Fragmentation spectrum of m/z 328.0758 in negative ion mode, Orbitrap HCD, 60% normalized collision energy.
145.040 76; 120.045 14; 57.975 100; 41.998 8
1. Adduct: [M-H]-
2. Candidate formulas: C16H15N3O3S (-1.0 ppm), C11H22Cl2N3O2P (+1.2 ppm), C9H18ClFN5O3P (+3.3 ppm), C18H16ClNO3 (+3.7 ppm), C13H16FN3O4S (-4.5 ppm); 38 CHNOPSFCl formulas within 5 ppm
3. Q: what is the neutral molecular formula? C16H15N3O3S
4. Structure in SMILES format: c1ccccc1C(=O)NC(=S)NC(=O)Nc1cccc(OC)c1
